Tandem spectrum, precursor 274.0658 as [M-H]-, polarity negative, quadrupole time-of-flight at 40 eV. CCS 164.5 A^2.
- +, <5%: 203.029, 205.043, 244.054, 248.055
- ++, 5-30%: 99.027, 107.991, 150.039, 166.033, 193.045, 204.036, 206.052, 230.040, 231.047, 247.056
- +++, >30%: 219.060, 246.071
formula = C13H13N3O2S
groups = thiophene; pyrimidine
smiles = CC(C)c1csc2nc(Cc3cnoc3)[nH]c(=O)c12
